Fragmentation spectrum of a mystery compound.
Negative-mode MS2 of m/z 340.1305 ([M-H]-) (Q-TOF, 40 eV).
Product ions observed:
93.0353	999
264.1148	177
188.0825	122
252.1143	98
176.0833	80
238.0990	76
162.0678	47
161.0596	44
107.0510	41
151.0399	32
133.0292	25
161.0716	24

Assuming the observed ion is [M-H]-, M is 340.1305 + 1.0073 = 341.1378 Da.
We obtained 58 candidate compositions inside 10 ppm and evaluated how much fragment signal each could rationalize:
C18H19N3O4 +0.6 ppm, 100%
C11H19N9O2S -1.4 ppm, 100%
C13H20ClN7O2 +3.2 ppm, 100%
Fragment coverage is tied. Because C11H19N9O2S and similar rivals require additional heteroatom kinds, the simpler C18H19N3O4 is chosen (+0.6 ppm; RDBE 11).
Subformula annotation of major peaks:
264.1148 C16H14N3O-, loss of C2H4O3
252.1143 C15H14N3O-, loss of C3H4O3
238.0990 C14H12N3O-, loss of C4H6O3
188.0825 C10H10N3O-, loss of C8H8O3
176.0833 C9H10N3O-, loss of C9H8O3
162.0678 C8H8N3O-, loss of C10H10O3
93.0353 C6H5O-, loss of C12H13N3O3
Fragment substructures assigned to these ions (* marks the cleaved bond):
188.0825 *CCn1nc(-c2ccoc2C)cc1N*
176.0833 *Cn1nc(-c2ccoc2C)cc1N*
162.0678 *Nc1cc(-c2ccoc2C)nn1*
93.0353 *Oc1ccccc1
Formula C18H19N3O4 - structure Cc1occc1-c1cc(NC(=O)COc2ccccc2)n(CCO)n1.
